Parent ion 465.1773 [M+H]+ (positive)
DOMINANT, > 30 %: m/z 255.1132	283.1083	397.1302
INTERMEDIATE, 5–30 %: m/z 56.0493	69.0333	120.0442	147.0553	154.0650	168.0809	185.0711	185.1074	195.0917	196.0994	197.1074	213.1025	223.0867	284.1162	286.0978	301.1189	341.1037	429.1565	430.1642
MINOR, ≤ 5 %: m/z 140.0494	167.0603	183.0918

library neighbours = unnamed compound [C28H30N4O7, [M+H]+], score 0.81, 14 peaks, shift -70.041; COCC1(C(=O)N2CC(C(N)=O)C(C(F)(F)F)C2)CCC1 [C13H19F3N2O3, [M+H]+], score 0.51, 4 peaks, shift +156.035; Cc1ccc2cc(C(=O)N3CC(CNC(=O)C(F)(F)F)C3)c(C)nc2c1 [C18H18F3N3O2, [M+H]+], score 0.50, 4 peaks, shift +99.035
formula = C24H24N4O6
fragments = 397.1302 C23H17N4O3+; 283.1083 C16H15N2O3+; 255.1132 C15H15N2O2+; 195.0917 C13H11N2+; 185.1074 C12H13N2+
class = Amino acids, peptides, and analogues
groups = ester; lactam; alcohol; methoxy; benzene ring; pyrimidine
smiles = c1ccc2c(c1)C(O)(CC(C(=O)OC)n1cnc3ccccc3c1=O)C1N2C(=O)C(C)(C)N1O
name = Tryptoquivaline R
instrument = Orbitrap ID-X
collision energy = stepped or merged NCE 15/20/60
